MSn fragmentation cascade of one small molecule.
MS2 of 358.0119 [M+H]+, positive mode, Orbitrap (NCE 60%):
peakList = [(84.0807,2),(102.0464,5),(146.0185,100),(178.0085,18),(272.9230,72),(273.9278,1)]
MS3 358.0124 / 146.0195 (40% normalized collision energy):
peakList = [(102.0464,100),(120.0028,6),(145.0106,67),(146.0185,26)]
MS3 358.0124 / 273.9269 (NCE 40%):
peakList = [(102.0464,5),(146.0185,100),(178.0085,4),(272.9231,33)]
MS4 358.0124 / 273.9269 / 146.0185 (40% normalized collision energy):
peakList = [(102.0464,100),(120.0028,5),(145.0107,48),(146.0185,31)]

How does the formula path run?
C14H17INS+, minus C5H11IN gives C9H6S+
Deduce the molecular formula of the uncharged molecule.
C14H16INS
SMILES:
c12cc(I)ccc1scc2CN1CCCCC1
Molecule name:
1-[(5-iodo-1-benzothiophen-3-yl)methyl]piperidine
